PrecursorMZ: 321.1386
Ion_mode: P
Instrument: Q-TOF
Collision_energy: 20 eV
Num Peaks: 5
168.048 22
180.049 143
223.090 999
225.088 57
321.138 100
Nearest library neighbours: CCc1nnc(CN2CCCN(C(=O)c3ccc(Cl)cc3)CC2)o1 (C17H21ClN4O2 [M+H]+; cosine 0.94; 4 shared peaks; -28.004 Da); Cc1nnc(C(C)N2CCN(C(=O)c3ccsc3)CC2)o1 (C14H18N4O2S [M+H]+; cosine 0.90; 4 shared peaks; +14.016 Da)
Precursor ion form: [M+H]+
Proposed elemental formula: C15H20N4O2S
For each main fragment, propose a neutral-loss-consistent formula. 223.090 C11H15N2OS+; 180.049 C9H10NOS+
Chemical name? 1-[(5-ethyl-1,3,4-oxadiazol-2-yl)methyl]-4-(thiophene-3-carbonyl)-1,4-diazepane
Write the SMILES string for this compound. CCc1nnc(CN2CCCN(C(=O)c3ccsc3)CC2)o1
